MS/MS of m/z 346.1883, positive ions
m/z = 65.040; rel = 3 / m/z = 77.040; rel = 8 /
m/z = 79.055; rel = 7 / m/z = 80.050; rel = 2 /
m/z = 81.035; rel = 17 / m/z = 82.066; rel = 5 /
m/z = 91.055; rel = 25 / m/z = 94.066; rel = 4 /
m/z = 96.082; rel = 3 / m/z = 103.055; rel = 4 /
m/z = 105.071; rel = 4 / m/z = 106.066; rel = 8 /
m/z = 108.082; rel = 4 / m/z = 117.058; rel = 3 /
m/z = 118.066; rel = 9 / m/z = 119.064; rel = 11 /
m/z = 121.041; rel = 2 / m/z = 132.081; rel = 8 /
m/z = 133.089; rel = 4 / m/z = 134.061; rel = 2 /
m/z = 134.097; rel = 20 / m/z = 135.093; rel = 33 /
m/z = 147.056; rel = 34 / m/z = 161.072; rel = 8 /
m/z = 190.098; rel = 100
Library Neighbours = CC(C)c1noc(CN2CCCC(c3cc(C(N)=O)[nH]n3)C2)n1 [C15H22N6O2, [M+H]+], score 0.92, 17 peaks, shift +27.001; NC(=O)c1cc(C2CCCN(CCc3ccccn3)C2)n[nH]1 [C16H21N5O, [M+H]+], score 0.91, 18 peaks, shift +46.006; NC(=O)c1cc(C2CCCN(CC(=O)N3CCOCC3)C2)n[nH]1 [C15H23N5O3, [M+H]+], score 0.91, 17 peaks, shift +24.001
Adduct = [M+H]+
Neutral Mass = 345.1801
Formula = C17H23N5O3
Fragments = 190.098 C10H12N3O+, 147.056 C8H7N2O+, 135.093 C8H11N2+, 118.066 C8H8N+, 81.035 C5H5O+
Smiles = CN(Cc1ccco1)C(=O)CN1CCCC(c2cc(C(N)=O)[nH]n2)C1
Instrument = Bruker timsTOF Pro 2
Collision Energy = 60 eV
Ccs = 187.4
